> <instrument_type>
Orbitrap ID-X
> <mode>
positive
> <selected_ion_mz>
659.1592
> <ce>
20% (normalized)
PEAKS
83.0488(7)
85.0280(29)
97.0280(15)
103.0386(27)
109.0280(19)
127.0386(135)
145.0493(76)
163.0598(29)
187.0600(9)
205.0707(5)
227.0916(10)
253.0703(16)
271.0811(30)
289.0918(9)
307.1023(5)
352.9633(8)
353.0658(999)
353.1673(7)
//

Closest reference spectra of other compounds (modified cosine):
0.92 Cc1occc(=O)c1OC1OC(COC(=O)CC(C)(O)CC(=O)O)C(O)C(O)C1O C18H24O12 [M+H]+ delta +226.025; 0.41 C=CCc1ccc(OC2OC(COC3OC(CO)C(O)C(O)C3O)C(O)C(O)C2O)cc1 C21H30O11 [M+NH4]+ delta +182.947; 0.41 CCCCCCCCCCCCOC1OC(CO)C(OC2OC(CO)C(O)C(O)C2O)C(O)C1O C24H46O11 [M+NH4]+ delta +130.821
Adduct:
[M+H]+
Theoretical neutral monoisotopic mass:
658.1534
Which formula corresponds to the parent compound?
C31H30O16
State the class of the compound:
Phenylpropanoids and polyketides > Coumarins and derivatives > Coumarin glycosides
SMILES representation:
c1(OC2OC(COC(=O)CC(C)(O)CC(=O)O)C(O)C(O)C2O)cc2oc(=O)c(Oc3ccc4ccc(=O)oc4c3)cc2cc1OC
Which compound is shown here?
HY-N8128
Which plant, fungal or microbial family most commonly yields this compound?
Thymelaeaceae
